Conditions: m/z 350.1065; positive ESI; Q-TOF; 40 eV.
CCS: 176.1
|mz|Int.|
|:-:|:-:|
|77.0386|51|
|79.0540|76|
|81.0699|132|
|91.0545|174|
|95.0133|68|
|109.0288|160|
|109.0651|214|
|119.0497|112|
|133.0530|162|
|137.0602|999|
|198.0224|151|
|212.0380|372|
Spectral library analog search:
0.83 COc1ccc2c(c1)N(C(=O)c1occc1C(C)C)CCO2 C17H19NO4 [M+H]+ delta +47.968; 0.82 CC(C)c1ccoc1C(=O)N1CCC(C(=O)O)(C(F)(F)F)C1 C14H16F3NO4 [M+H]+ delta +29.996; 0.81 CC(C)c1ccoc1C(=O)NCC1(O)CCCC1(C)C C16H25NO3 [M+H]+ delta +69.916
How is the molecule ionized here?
[M+H]+
Predicted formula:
C17H19NO5S
Main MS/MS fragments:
212.0380 C9H10NO3S+; 137.0602 C8H9O2+; 133.0530 C8H7NO+; 109.0651 C7H9O+; 91.0545 C7H7+
Do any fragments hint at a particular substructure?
77.0386 = phenyl
Annotated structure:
c12ccc(S(C)(=O)=O)cc1N(C(=O)c1occc1C(C)C)CCO2
Which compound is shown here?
6-methanesulfonyl-4-[3-(propan-2-yl)furan-2-carbonyl]-3,4-dihydro-2H-1,4-benzoxazine
